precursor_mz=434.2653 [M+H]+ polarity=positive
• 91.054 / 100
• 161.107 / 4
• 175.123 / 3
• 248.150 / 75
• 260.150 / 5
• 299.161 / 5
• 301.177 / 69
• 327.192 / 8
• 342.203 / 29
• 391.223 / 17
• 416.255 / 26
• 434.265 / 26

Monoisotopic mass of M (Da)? 433.2590. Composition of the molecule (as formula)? C24H31N7O. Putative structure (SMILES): C1CC(C)CCN1c1nc(C(=O)N2CCN(Cc3ccccc3)CC2)nc2c1cnn2C. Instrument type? Orbitrap ID-X. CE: NCE 45.
